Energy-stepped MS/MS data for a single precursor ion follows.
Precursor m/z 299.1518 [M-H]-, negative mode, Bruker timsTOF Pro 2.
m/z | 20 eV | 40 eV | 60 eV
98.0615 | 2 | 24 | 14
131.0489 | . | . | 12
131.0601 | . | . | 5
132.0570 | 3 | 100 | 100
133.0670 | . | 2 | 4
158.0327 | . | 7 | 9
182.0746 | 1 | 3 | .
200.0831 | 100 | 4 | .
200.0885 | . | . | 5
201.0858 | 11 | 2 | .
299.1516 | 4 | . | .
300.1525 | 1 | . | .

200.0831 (C11H10N3O-) is most intense at low collision energy but is overtaken by 132.0570 (C7H6N3-) at high collision energy.
FRAGMENTS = 200.0831 C11H10N3O-; 132.0570 C7H6N3-; 98.0615 C5H8NO-
FORMULA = C16H20N4O2
SMILES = CC(CC(=O)Nc1cccc2[nH]cnc12)N1CCCCC1=O
